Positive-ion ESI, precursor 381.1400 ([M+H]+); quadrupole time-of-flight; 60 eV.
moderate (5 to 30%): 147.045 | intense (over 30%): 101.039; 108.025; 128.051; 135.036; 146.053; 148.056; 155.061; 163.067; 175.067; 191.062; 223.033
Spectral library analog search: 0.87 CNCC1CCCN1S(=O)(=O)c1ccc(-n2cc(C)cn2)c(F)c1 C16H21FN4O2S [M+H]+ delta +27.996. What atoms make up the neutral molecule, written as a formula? C17H21FN4O3S. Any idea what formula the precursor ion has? C17H22FN4O3S+. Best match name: 3-fluoro-4-(4-methyl-1H-pyrazol-1-yl)-N-[2-oxo-1-(propan-2-yl)pyrrolidin-3-yl]benzene-1-sulfonamide. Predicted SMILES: Cc1cnn(-c2ccc(S(=O)(=O)NC3CCN(C(C)C)C3=O)cc2F)c1.
